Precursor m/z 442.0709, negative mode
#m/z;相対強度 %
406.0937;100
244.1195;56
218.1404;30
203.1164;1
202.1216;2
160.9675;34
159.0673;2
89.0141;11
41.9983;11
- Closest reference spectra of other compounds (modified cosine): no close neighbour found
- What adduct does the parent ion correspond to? [M+Cl]-
- Candidate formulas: C12H26NO10PS (0.0 ppm), C11H19F6NO8 (0.0 ppm), C18H14ClN9O (+1.3 ppm), C10H24Cl2N7O4P (+2.6 ppm), C17H19Cl2N7O (-3.2 ppm); 90 CHNOPSFCl formulas within 5 ppm
- Which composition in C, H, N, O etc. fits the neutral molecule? C17H19Cl2N7O
- Formula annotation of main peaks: 406.0937 C17H18Cl2N7O-, 244.1195 C12H14N5O-, 218.1404 C11H16N5-, 160.9675 C5H3Cl2N2-, 89.0141 C5HN2-, 41.9983 CNO-
- Name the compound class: Organoheterocyclic compounds / Pyrazolopyridines
- Putative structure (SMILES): Cc1nn(C)c2nc(NNC(=O)Nc3cc(Cl)nc(Cl)c3)cc(C(C)C)c12
- Instrument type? Orbitrap ID-X, MSn scans merged into one pseudo-MS2
- Energy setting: merged NCE 15/20/40/60
